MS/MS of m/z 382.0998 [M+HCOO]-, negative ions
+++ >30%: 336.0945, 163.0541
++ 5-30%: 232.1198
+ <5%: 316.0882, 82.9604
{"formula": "C11H17F2N5O3S", "fragments": "336.0945 C11H16F2N5O3S-; 316.0882 C11H15FN5O3S-; 163.0541 C5H11N2O2S-", "groups": "sulfonamide, urea, pyrrolidine, pyrazole", "smiles": "n1cc(NC(=O)N2CCC(S(=O)(=O)NC)C2)c(C(F)F)n1C", "instrument": "Orbitrap ID-X", "collision_energy": "NCE 15"}
